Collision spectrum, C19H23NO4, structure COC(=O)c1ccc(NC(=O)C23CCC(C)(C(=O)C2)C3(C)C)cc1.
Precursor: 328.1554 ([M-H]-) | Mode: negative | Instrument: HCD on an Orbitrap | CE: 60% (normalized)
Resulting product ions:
Large (> 30 %):
150.056
Medium (5–30 %):
135.032, 151.112, 328.156
Small (≤ 5 %):
41.998, 91.042, 149.097
